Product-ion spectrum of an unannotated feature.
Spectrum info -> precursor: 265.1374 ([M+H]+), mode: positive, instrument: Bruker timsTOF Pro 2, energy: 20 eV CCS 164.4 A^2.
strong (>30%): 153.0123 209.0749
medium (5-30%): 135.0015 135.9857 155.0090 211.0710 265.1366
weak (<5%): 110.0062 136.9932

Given [M+H]+, one obtains M = 265.1374 - 1.0073 = 264.1301 Da.
16 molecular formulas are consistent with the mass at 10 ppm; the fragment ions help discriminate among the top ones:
C14H20N2OS +1.9 ppm, 95%
C13H22ClFO2 +3.4 ppm, 88%
C12H22FO3P +4.0 ppm, 40%
C7H17FN8S +7.7 ppm, 1%
Peak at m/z 135.9857: consistent with C6H2NOS+ from C14H20N2OS, impossible for C13H22ClFO2.
Chosen: C14H20N2OS. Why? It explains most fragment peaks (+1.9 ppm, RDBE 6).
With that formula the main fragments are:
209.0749 C10H13N2OS+, loss of butene (C4H8)
153.0123 C6H5N2OS+, loss of C8H16
135.9857 C6H2NOS+, loss of C8H19N
135.0015 C6H3N2S+, loss of C8H18O
ID: c1(C#N)csc(C(=O)N(CCCC)C(C)CC)c1  FORMULA: C14H20N2OS
